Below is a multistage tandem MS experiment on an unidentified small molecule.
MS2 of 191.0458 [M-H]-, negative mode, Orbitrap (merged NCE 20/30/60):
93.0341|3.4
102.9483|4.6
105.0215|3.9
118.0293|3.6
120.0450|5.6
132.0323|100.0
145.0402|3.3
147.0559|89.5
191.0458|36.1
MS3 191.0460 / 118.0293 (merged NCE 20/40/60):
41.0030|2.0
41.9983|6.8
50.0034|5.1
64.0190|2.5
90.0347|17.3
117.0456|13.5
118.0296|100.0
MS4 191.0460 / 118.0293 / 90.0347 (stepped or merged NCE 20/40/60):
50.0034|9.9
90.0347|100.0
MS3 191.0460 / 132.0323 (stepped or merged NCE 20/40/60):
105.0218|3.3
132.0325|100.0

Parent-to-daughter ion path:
C9H7N2O3-, minus C2H3NO2 gives C7H4NO-, minus CO gives C6H4N-
C9H7N2O3-, minus C2H3O2 gives C7H4N2O-
What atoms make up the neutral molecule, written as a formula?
C9H8N2O3
Proposed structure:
c12cnn(C)c1c(O)cc(C(=O)O)c2
